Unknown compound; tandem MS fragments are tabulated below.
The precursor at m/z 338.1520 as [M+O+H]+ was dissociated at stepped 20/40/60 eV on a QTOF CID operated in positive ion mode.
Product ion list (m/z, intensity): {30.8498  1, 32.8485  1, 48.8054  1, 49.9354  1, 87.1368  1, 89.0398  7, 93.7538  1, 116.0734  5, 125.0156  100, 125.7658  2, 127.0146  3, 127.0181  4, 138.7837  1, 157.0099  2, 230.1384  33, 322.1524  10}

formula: C18H24ClNO2
smiles: c1cc(Cl)ccc1CN(CCCC(=O)O)CC1CC2CC2C1
